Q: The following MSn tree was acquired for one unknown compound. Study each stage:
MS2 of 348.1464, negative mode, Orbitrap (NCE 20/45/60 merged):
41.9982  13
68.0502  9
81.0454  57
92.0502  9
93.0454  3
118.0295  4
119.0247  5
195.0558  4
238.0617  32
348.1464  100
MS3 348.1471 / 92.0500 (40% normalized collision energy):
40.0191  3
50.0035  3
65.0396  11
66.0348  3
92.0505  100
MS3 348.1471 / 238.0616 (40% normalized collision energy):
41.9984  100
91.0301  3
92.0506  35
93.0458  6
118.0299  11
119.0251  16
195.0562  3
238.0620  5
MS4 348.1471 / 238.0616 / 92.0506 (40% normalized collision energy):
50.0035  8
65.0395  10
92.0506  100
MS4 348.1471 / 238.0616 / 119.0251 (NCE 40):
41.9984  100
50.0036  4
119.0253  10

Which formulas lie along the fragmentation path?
C19H18N5O2-, minus C13H12N4O2 gives C6H6N-
C19H18N5O2-, minus C6H10N2 gives C13H8N3O2-, minus C7H2N2O2 gives C6H6N-
C19H18N5O2-, minus C6H10N2 gives C13H8N3O2-, minus C7H5NO gives C6H3N2O-
ADDUCT	[M-H]-
FORMULA	C19H19N5O2
SMILES	CCn1nc(C)cc1C(=O)Nc1cccc(C(=O)Nc2ccccn2)c1
